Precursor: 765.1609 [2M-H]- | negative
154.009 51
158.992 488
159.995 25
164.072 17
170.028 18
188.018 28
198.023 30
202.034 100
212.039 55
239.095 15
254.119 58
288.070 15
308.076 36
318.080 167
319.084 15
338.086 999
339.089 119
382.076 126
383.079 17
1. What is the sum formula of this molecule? C17H18FNO6S
2. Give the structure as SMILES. COc1ccc(CN(C)S(=O)(=O)c2ccc(F)c(C(=O)O)c2)cc1OC
3. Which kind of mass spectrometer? Bruker timsTOF Pro 2
4. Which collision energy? 40 eV
5. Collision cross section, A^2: 266.4
